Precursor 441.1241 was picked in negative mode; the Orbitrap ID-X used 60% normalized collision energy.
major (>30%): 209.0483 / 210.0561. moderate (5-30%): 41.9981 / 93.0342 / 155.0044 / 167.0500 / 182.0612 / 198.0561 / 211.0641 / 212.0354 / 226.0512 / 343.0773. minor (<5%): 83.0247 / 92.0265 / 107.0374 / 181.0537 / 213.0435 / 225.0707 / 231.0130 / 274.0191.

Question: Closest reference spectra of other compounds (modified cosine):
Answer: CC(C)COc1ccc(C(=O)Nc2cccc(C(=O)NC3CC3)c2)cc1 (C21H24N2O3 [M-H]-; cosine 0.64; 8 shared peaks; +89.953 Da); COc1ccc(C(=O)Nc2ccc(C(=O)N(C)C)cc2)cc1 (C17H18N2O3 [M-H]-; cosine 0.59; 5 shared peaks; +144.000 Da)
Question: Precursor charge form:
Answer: [M-H]-
Question: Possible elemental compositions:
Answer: C21H22N4O5S (+0.6 ppm), C13H26N6O7S2 (+2.1 ppm), C20H24ClF5O3 (-4.6 ppm); 139 CHNOPSFCl formulas within 5 ppm
Question: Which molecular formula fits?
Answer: C21H22N4O5S
Question: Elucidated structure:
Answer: c1(C)nc(COc2ccc(C(=O)Nc3ccc(S(=O)(=O)N(C)C4CC4)cc3)cc2)no1
